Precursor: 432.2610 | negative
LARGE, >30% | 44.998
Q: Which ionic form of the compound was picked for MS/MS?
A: [M+HCOO]-
Q: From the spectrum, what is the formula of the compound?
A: C21H33N5O2
Q: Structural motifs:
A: amide; tertiary amine; piperidine; pyrazole
Q: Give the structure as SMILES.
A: c1c(C(=O)NCC2CCN(Cc3nc(C)c(C)o3)CC2)c(C(C)(C)C)nn1C
Q: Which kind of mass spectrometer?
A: Orbitrap ID-X
Q: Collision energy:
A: merged NCE 15/20/60
